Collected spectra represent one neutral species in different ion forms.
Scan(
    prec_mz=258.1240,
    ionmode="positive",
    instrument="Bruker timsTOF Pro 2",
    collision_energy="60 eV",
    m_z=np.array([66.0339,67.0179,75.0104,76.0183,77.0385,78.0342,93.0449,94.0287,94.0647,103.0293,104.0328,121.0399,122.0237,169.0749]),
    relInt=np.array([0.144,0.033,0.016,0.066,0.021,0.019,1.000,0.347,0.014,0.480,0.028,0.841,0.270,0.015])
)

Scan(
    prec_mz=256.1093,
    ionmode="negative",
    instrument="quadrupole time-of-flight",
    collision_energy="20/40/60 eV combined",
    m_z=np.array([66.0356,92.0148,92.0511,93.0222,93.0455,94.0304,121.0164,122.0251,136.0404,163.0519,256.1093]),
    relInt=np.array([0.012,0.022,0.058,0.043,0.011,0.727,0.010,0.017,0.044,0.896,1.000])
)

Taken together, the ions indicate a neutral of 257.1167 from 258.1240 as [M+H]+; 257.1166 from 256.1093 as [M-H]-.
Q: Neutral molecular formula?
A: C14H15N3O2
Q: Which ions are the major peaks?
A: from the [M-H]- precursor, 163.0519 C8H7N2O2-; 136.0404 C7H6NO2-; 94.0304 C5H4NO-; 93.0222 C5H3NO-; 92.0511 C6H6N-
Q: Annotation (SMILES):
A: C(=O)(c1cccnc1O)N1CCn2cccc2C1C
